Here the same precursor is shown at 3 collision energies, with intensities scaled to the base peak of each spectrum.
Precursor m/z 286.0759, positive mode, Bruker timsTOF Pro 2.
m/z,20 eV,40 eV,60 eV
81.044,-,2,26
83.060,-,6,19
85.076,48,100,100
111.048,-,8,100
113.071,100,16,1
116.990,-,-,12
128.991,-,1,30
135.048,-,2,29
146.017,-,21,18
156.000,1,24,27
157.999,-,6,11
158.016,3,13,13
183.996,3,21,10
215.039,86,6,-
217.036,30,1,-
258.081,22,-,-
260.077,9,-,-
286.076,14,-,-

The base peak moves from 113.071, C5H9N2O+, at the lowest energy to 111.048, C6H6FN+, at the highest.
Q: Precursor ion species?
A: [M+H]+
Q: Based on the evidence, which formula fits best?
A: C12H13ClFN3O2
Q: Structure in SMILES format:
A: CN1CC(C(=O)Nc2ccc(F)c(Cl)c2)NCC1=O
